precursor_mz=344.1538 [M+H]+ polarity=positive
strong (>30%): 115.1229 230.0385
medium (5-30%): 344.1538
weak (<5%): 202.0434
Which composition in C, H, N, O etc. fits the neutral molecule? C17H21N5OS. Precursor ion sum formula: C17H22N5OS+. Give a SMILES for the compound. CCN1CCN(C(c2ccccc2)c2sc3ncnn3c2O)CC1. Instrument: Orbitrap ID-X. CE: NCE 20%.
